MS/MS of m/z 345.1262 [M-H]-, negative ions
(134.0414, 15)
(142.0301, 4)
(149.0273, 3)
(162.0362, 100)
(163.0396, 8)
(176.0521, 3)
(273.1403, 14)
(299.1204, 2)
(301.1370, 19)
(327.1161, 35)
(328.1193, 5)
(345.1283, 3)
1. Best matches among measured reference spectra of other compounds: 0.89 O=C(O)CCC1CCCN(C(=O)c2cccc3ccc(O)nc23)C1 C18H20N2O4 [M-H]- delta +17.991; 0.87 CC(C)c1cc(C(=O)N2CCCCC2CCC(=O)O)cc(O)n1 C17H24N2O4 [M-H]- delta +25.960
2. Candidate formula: C18H19FN2O4
3. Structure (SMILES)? O=C(O)CCC1CCCN(C(=O)c2cc(=O)[nH]c3cc(F)ccc23)C1
4. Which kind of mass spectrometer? Bruker timsTOF Pro 2
5. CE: 40 eV
6. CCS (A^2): 177.6
